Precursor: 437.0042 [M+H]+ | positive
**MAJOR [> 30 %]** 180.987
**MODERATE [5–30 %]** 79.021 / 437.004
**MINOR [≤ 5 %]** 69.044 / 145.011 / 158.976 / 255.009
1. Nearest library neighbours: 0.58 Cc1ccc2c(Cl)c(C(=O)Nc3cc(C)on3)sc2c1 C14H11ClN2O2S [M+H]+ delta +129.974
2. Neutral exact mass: 435.9971
3. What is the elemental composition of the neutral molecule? C20H15Cl3N2OS
4. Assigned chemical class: 1-benzothiophenes
5. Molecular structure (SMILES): Clc1ccc(C(Cn2ccnc2)OCc2csc3c(Cl)cccc23)c(Cl)c1
6. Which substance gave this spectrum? Sertaconazole
7. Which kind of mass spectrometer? Orbitrap ID-X
8. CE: stepped or merged NCE 20/45/60
